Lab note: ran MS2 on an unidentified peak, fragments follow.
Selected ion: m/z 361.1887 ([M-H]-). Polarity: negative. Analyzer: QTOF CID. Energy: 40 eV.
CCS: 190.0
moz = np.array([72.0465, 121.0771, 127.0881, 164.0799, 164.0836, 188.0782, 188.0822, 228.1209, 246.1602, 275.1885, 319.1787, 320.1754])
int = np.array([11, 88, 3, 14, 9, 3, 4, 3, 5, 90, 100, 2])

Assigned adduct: [M-H]-. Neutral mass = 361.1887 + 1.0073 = 362.1960 Da.
Neutral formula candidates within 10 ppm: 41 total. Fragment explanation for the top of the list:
C18H26N4O4 +1.6 ppm, 100%
C12H27N8O3P +4.4 ppm, 100%
C18H26F4N2O -5.9 ppm, 100%
Equal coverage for C18H26N4O4 and C12H27N8O3P in the MS/MS; the formula we report is C18H26N4O4 (+1.6 ppm, RDBE 8).
Explaining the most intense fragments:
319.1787 C16H23N4O3-, loss of ketene (C2H2O)
275.1885 C15H23N4O-, loss of C3H2O3
246.1602 C14H20N3O-, loss of C4H5NO3
188.0822 C10H10N3O-, loss of C8H15NO3
164.0836 C8H10N3O-, loss of C10H15NO3
127.0881 C6H11N2O-, loss of C12H14N2O3
121.0771 C7H9N2-, loss of C11H16N2O4
72.0465 C3H6NO-, loss of C15H19N3O3
In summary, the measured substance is N(CC(=O)O)(C(C)=O)C1CCCN(C(=O)c2ccc(N(C)C)nc2)CC1, of composition C18H26N4O4.
